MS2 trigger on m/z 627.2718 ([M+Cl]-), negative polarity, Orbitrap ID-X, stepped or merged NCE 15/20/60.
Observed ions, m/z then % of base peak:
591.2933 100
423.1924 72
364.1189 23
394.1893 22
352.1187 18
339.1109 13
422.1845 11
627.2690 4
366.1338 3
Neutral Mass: 592.3023
Formula: C32H36N10O2
Rdbe: 20
Smiles: CN1CCN(c2ccc3nc(-c4ccc5nc(-c6cccc(OCCCC(=O)NCCCN=[N+]=[N-])c6)[nH]c5c4)[nH]c3c2)CC1
Name: Targapremir-210
